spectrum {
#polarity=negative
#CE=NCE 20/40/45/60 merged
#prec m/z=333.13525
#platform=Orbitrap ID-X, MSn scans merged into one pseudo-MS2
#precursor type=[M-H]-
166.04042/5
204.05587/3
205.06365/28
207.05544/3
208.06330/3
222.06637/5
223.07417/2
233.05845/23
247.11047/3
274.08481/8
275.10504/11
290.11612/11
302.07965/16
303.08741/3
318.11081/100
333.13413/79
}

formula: C19H18N4O2
smiles: COc1ccc(-c2nc3ccc(C4=NNC(=O)CC4C)cc3[nH]2)cc1
name: pimobendan
